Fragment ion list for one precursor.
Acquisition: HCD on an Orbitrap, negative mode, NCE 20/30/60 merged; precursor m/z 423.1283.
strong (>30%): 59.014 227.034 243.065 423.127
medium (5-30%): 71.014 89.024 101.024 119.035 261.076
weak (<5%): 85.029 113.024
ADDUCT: [M-H]-
FORMULA: C20H24O10
NP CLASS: Shikimates and Phenylpropanoids; Coumarins; Furocoumarins
NAME: Isorutarin
SMILES: CC(C)(OC1OC(CO)C(O)C(O)C1O)C1Cc2cc3ccc(=O)oc3c(O)c2O1
